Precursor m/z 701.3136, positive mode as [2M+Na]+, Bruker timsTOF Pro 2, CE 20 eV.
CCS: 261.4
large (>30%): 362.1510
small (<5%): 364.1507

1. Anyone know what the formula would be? C16H25N3O3S
